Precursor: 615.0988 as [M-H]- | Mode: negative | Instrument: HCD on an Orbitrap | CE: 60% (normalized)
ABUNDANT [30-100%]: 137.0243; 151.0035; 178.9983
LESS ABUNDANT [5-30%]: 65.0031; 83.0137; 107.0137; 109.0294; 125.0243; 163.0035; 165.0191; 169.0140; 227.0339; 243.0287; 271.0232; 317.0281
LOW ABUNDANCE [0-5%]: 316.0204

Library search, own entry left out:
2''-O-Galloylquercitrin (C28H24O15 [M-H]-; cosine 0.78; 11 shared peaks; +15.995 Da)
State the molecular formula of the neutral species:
C28H24O16
Main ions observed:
178.9983 C8H3O5-, 151.0035 C7H3O4-, 137.0243 C7H5O3-
Identify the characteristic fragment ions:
169.0140 = gallate; 151.0035 = flavonoid A-ring RDA ion (1,3A-)
Classification:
Flavonoids / Flavonoid glycosides
Assign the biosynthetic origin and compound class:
Shikimates and Phenylpropanoids > Flavonoids
Which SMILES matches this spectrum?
CC1OC(Oc2c(-c3cc(O)c(O)c(O)c3)oc3cc(O)cc(O)c3c2=O)C(OC(=O)c2cc(O)c(O)c(O)c2)C(O)C1O
Which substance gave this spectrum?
Gallomyricitrin
It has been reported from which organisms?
Phedimus selskianus, Morella rubra
